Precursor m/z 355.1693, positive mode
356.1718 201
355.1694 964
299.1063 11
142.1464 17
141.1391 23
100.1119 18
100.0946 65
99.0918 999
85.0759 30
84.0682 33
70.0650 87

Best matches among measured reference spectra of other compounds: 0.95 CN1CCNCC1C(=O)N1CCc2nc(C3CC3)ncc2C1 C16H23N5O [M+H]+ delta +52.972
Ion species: [M+H]+
Which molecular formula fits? C17H26N2O4S
Which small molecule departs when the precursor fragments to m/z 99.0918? C12H16O4S
Contained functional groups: carboxylic acid, tertiary amine, sulfonamide, benzene ring, piperazine
Putative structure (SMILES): CCc1ccc(C(=O)O)cc1S(=O)(=O)N1CCN(CC(C)C)CC1
Instrument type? Bruker timsTOF Pro 2
Collision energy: stepped 20/40/60 eV
CCS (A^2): 184.5
